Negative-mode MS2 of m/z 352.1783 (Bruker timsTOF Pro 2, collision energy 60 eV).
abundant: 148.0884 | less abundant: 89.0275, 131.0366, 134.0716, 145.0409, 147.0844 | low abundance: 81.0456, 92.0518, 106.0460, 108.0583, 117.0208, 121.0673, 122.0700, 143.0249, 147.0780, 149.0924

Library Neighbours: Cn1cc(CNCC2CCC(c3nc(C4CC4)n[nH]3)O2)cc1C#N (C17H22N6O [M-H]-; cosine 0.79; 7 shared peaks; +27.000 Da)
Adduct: [M-H]-
Formula: C19H23N5O2
Rdbe: 11
Groups: methoxy; secondary amine; nitrile; benzene ring
Smiles: COc1ccc(CNCC2CCC(c3nc(C4CC4)n[nH]3)O2)cc1C#N
